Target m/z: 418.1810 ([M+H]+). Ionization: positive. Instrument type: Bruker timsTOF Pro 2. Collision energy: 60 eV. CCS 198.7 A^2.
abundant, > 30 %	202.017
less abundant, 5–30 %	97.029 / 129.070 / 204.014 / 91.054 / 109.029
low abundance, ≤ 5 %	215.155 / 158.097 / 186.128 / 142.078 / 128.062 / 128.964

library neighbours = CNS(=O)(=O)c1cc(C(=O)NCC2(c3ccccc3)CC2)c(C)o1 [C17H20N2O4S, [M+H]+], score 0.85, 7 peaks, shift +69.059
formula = C21H27N3O4S
fragments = 215.155 C14H19N2+, 202.017 C7H8NO4S+, 186.128 C13H16N+, 158.097 C11H12N+, 142.078 C11H10+, 129.070 C10H9+, 109.029 C6H5O2+, 91.054 C7H7+
rdbe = 10
groups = amide; tertiary amine; sulfonamide; benzene ring; piperidine; furan
smiles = CNS(=O)(=O)c1cc(C(=O)N2Cc3ccccc3C3(CCN(C)CC3)C2)c(C)o1
